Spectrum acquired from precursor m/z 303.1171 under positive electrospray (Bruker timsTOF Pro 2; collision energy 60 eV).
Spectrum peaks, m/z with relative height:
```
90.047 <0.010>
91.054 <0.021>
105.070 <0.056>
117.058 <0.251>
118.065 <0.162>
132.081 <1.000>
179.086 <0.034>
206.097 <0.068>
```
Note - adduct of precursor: [M+H]+. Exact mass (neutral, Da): 302.1089. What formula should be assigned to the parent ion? C16H19N2O2S+. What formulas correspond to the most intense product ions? 206.097 C15H12N+, 179.086 C14H11+, 132.081 C9H10N+, 118.065 C8H8N+, 117.058 C8H7N+, 105.070 C8H9+. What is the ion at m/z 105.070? C8H9+. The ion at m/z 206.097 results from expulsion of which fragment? CH7NO2S. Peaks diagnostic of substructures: 91.054 = benzyl/tropylium. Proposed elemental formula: C16H18N2O2S. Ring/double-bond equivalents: 9. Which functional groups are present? aniline nitrogen, sulfonamide, benzene ring. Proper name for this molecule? 2-[(7-methyl-2,3-dihydro-1H-indol-1-yl)methyl]benzene-1-sulfonamide. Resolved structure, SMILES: Cc1cccc2c1N(Cc1ccccc1S(N)(=O)=O)CC2.
